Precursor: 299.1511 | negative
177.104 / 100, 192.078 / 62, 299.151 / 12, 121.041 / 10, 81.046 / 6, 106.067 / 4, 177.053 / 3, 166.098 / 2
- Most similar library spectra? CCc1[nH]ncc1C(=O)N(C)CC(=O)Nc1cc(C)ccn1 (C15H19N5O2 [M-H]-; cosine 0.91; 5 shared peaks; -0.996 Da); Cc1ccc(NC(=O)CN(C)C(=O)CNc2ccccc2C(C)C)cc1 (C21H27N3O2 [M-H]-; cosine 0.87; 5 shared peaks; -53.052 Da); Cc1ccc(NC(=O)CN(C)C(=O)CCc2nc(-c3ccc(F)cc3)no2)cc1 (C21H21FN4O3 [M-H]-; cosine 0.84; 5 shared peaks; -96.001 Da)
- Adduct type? [M-H]-
- what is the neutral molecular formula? C16H20N4O2
- What's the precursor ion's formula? C16H19N4O2-
- Identify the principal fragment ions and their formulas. 192.078 C9H10N3O2-; 177.104 C10H13N2O-; 121.041 C6H5N2O-
- Structure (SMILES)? Cc1ccc(NC(=O)CN(C)C(=O)Cn2ccnc2C)cc1
- Which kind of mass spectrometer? Bruker timsTOF Pro 2
- Collision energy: 20 eV
- CCS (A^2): 177.1
